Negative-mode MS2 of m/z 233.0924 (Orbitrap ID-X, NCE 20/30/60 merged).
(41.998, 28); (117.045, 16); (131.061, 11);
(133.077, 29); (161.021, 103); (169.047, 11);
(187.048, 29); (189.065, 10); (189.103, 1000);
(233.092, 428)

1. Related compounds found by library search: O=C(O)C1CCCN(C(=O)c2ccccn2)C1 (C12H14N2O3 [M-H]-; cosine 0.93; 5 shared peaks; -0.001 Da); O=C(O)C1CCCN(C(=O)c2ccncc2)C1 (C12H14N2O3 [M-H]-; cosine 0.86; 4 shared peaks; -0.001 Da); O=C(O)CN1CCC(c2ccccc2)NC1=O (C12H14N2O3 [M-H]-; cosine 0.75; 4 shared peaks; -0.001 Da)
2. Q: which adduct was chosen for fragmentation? [M-H]-
3. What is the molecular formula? C12H14N2O3
4. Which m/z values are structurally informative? 41.998 = cyanate
5. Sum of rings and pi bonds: 7
6. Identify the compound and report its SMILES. CC1Nc2ccc(C(=O)O)cc2NC(=O)C1C
